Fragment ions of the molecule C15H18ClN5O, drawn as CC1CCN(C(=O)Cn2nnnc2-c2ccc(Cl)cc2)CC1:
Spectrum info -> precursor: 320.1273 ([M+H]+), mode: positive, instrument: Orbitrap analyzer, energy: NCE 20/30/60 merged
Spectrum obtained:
44.049 / 0.04 "C2H6N+"
55.054 / 0.42 "C4H7+"
56.049 / 0.36 "C3H6N+"
69.070 / 0.07 "C5H9+"
70.065 / 0.08 "C4H8N+"
83.085 / 0.11 "C6H11+"
91.054 / 0.04
98.096 / 1.00 "C6H12N+"
112.112 / 0.28 "C7H14N+"
120.081 / 0.09 "C8H10N+"
126.091 / 0.27 "C7H12NO+"
127.123 / 0.04
140.107 / 0.85 "C8H14NO+"
153.113 / 0.04
155.118 / 0.33
292.122 / 0.43
320.127 / 0.45 "C15H19ClN5O+"
